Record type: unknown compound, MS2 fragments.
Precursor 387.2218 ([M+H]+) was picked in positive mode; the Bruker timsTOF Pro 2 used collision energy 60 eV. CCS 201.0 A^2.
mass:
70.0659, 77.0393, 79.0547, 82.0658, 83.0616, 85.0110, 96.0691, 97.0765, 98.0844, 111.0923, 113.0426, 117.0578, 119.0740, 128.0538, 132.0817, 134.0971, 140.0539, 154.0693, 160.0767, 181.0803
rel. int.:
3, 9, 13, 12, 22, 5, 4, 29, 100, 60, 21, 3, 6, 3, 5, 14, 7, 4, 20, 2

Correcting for [M+H]+, the parent compound comes out at 387.2218 - 1.0073 = 386.2145 Da.
There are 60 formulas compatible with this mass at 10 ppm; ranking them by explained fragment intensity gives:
C21H30N4OS +1.3 ppm, 94%
C18H31FN4O2S -1.7 ppm, 94%
C19H35N2O2PS -3.0 ppm, 94%
Fragment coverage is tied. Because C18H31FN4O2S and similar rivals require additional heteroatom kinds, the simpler C21H30N4OS is chosen (+1.3 ppm; RDBE 9).
Here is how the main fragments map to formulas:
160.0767 C10H10NO+, loss of C11H21N3S
134.0971 C9H12N+, loss of C12H19N3OS
111.0923 C6H11N2+, loss of C15H20N2OS
98.0844 C5H10N2+, loss of C16H21N2OS
97.0765 C5H9N2+, loss of C16H22N2OS
83.0616 C4H7N2+, loss of C17H24N2OS
82.0658 C5H8N+, loss of C16H23N3OS
79.0547 C6H7+, loss of C15H24N4OS
77.0393 C6H5+, loss of C15H26N4OS; phenyl
Bond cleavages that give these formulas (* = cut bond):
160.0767 *CC(=O)Nc1ccccc1CC
111.0923 *CN1CCN(C*)CC1
83.0616 *N1CCN(*)CC1
79.0547 *c1ccccc1*
Our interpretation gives N-(2-ethylphenyl)-2-(4-{[5-(propan-2-yl)-1,3-thiazol-2-yl]methyl}piperazin-1-yl)acetamide (C21H30N4OS): C(C(=O)Nc1ccccc1CC)N1CCN(Cc2ncc(C(C)C)s2)CC1
